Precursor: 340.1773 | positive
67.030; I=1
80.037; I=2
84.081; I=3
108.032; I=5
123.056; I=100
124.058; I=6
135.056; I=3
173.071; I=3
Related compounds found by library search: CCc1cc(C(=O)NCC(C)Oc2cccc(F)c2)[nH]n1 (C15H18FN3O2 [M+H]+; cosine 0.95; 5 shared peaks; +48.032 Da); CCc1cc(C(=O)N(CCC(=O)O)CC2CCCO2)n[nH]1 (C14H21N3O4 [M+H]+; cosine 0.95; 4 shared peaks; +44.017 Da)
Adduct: [M+H]+
Formula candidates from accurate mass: C18H21N5O2 (+1.5 ppm), C17H26ClN3O2 (-3.9 ppm), C13H19F2N9 (-9.2 ppm); 34 CHNOPSFCl formulas within 10 ppm
Best-fit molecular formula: C18H21N5O2
Precursor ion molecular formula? C18H22N5O2+
Structural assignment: CCc1cc(C(=O)N2CCC(n3c(=O)[nH]c4ccccc43)CC2)[nH]n1
MS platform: Bruker timsTOF Pro 2
Collision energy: 60 eV
Collision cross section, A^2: 184.1
